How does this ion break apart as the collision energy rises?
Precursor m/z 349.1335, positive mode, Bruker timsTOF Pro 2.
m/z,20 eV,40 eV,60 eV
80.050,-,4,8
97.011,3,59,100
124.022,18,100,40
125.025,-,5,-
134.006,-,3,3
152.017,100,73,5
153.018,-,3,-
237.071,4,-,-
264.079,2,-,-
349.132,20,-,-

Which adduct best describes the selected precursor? [M+H]+
For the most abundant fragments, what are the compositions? 152.017 C7H6NOS+; 124.022 C6H6NS+
What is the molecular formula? C16H20N4O3S
Can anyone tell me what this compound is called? 4-(4-cyclopropyl-1,3-thiazole-5-carbonyl)-3-[5-(propan-2-yl)-1,3,4-oxadiazol-2-yl]morpholine
Proposed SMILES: CC(C)c1nnc(C2COCCN2C(=O)c2scnc2C2CC2)o1
